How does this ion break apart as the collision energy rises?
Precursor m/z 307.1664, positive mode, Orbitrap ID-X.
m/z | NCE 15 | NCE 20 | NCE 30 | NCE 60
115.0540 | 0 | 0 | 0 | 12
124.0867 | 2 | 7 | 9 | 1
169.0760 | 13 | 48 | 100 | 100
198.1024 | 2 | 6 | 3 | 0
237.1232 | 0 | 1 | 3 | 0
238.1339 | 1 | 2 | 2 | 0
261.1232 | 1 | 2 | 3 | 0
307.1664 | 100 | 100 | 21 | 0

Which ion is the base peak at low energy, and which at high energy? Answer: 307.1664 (C17H19N6+) and 169.0760 (C11H9N2+), respectively.
Adduct:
[M+H]+
Fragment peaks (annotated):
169.0760 C11H9N2+; 115.0540 C9H7+
Best-fit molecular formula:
C17H18N6
Proposed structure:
C(c1ccc(-c2cncnc2)cc1)N1CC(Cn2cncn2)C1
